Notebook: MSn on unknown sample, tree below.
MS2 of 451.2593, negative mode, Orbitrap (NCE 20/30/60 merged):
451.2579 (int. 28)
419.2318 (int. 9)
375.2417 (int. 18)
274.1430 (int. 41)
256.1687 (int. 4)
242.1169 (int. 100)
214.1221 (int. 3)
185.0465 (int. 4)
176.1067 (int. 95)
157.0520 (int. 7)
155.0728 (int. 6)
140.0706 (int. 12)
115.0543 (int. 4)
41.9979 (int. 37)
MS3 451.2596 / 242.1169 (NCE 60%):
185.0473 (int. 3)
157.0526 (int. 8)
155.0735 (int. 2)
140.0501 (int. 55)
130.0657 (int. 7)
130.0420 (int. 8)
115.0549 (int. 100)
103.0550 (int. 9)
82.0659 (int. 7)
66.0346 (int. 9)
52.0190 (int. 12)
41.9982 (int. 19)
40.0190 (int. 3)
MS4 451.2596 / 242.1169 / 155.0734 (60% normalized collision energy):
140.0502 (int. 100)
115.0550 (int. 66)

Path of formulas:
C27H35N2O4-, minus C12H19NO2 gives C15H16NO2-
1. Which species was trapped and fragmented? [M-H]-
2. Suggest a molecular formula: C27H36N2O4
3. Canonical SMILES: COC(=O)C(CC(C)C)NC(=O)C(Cc1ccccc1)NC(=O)c1ccc(C(C)(C)C)cc1
